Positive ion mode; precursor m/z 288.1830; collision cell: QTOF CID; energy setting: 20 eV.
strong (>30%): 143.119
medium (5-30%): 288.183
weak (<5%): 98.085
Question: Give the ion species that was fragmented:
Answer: [M+H]+
Question: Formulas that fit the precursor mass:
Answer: C12H22FN5O2 (-0.1 ppm), C7H23ClFN9 (+2.9 ppm), C15H21N5O (+3.9 ppm), C12H25N5OS (-7.9 ppm); 10 CHNOPSFCl formulas within 10 ppm
Question: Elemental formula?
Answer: C15H21N5O
Question: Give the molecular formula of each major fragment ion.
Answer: 143.119 C7H15N2O+
Question: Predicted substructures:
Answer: methoxy, secondary amine, tertiary amine, benzene ring, piperazine
Question: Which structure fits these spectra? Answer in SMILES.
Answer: COCC1CNCCN1Cc1ncnn1-c1ccccc1
